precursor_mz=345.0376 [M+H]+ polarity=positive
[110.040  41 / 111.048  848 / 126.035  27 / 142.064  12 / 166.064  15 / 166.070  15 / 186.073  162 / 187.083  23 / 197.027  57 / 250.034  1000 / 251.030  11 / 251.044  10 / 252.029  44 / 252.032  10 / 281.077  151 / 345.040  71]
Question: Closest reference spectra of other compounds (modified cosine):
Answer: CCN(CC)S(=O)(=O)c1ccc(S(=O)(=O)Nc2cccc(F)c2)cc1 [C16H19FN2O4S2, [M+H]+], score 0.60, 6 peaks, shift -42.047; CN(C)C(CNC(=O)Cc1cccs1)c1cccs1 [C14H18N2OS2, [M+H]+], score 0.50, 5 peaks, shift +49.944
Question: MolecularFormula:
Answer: C13H13FN2O4S2
Question: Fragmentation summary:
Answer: 250.034 C12H9FNO2S+, 110.040 C6H5FN+
Question: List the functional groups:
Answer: aniline nitrogen, sulfonamide, benzene ring, aryl fluoride
Question: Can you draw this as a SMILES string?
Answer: CNS(=O)(=O)c1cccc(S(=O)(=O)Nc2ccccc2F)c1
Question: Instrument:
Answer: Bruker timsTOF Pro 2
Question: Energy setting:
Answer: 20 eV
Question: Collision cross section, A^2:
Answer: 169.8
